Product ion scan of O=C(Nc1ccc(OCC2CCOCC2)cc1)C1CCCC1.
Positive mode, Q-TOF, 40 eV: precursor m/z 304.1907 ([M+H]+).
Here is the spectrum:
peak_mz,relative abundance
69.0700,831
77.0385,74
79.0541,366
81.0701,604
92.0500,40
93.0335,43
94.0652,119
97.0651,63
99.0805,440
109.0522,56
110.0604,1000
122.0601,267
134.0599,25
148.0763,41
190.1234,26
206.1182,983
CCS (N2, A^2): 186.3
